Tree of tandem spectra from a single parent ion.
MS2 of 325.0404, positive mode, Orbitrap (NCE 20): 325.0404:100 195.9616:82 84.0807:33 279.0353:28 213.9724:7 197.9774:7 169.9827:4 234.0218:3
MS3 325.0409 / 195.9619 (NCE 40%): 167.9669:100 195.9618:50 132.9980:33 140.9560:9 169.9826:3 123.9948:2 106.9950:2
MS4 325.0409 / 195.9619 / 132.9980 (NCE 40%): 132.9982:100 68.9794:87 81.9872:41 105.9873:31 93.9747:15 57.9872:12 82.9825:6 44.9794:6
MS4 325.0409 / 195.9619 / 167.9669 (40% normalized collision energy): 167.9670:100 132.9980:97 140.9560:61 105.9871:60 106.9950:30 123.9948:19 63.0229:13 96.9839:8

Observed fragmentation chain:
C14H14ClN2O3S+, minus C6H11NO2 gives C8H3ClNOS+, minus CClO gives C7H3NS+
C14H14ClN2O3S+, minus C6H11NO2 gives C8H3ClNOS+, minus CO gives C7H3ClNS+
{"adduct": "[M+H]+", "formula": "C14H13ClN2O3S", "smiles": "O=C(O)C1CCCCN1C(=O)c1sc2ncccc2c1Cl"}
